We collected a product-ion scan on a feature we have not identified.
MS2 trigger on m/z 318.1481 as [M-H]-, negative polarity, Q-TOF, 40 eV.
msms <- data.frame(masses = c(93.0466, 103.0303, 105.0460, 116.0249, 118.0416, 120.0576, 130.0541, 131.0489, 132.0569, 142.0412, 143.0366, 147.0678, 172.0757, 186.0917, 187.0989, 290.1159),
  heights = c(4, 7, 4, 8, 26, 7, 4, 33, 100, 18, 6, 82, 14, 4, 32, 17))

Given [M-H]-, one obtains M = 318.1481 + 1.0073 = 319.1554 Da.
Only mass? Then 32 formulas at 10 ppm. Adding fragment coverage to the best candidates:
C14H18FN7O -1.0 ppm, 100%
C17H17N7 +2.6 ppm, 100%
C16H22ClN5 -3.1 ppm, 95%
C9H21N9O2S +4.7 ppm, 87%
C14H21N7S -8.0 ppm, 95%
Parsimony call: C17H17N7 (+2.6 ppm, RDBE 13) beats C14H18FN7O, which covers the fragments equally but needs more heteroatom kinds.
Fragment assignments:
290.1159 C15H12N7-, loss of ethylene (C2H4)
187.0989 C10H11N4-, loss of C7H5N3
147.0678 C7H7N4-, loss of C10H9N3
142.0412 C8H4N3-, loss of C9H12N4
132.0569 C7H6N3-, loss of C10H10N4
131.0489 C7H5N3-, loss of C10H11N4
118.0416 C6H4N3-, loss of C11H12N4
Explained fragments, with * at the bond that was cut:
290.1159 *C(CN(*)c1ccc(C#N)cn1)Nc1ccc2nc(C)cn2n1
187.0989 *NC1CCN(c2ccc(C#N)cn2)C1
147.0678 *Nc1ccc2nc(C)cn2n1
132.0569 *c1ccc2nc(C)cn2n1
Taken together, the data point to N(c1ccc2nc(C)cn2n1)C1CCN(c2ccc(C#N)cn2)C1 (C17H17N7).
